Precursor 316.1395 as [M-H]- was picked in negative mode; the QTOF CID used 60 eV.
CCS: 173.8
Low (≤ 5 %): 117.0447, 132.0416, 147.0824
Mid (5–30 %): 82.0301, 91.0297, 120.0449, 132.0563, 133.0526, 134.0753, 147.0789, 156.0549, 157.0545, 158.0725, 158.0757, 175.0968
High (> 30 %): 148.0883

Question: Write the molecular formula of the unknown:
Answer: C15H19N5O3
Question: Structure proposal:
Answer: COC1CC(c2nc(C3CC3)n[nH]2)N(C(=O)c2ncoc2C)C1
Question: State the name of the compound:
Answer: 3-cyclopropyl-5-[(2S,4R)-4-methoxy-1-(5-methyl-1,3-oxazole-4-carbonyl)pyrrolidin-2-yl]-1H-1,2,4-triazole
